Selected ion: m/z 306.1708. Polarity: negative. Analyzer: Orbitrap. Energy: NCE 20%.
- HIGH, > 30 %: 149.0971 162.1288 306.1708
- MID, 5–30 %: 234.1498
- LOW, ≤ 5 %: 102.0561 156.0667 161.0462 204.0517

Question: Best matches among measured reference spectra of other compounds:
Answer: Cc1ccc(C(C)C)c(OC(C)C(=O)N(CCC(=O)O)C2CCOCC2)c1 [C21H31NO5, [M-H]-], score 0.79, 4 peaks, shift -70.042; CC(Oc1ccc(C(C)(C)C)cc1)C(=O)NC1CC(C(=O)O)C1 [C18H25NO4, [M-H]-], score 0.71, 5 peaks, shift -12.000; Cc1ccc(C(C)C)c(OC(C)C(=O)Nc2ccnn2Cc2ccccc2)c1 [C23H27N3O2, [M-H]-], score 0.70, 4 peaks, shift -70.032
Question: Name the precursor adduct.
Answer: [M-H]-
Question: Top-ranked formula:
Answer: C17H25NO4
Question: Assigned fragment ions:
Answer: 234.1498 C14H20NO2-; 162.1288 C11H16N-; 149.0971 C10H13O-
Question: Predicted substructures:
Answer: carboxylic acid; amide; benzene ring
Question: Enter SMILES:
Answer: c1(C(C)(C)C)cccc(OC(C)C(=O)N(C)CCC(=O)O)c1
